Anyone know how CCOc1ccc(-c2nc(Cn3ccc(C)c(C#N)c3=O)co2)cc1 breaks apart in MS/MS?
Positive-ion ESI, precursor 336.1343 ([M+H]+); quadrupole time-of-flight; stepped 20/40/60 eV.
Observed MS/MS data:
202.087 100
147.081 91
119.050 56
91.055 39
174.092 24
146.060 8
336.134 6
